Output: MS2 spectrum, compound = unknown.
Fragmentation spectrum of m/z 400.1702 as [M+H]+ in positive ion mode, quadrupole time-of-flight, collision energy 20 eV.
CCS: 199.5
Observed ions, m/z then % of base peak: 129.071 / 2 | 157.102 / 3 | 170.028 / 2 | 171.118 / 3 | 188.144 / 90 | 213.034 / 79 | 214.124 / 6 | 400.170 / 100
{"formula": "C21H25N3O3S", "groups": "urea, benzene ring, pyridine, pyrrolidine", "name": "N-[(3-methanesulfonylpyridin-2-yl)methyl]-8-phenyl-6-azaspiro[3.4]octane-6-carboxamide", "smiles": "CS(=O)(=O)c1cccnc1CNC(=O)N1CC(c2ccccc2)C2(CCC2)C1"}
